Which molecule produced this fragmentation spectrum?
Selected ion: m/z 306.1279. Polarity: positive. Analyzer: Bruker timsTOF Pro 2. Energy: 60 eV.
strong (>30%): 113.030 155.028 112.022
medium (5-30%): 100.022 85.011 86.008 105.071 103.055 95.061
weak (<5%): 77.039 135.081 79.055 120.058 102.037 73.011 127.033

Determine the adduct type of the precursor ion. [M+H]+
What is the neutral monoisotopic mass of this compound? 305.1198
Note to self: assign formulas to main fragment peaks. 155.028 C6H7N2OS+; 113.030 C5H7NS+; 112.022 C5H6NS+
Any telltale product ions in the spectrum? 77.039 = phenyl
Formula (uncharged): C15H19N3O2S
Structure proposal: COc1ccc(CCNC(=O)NCc2scnc2C)cc1
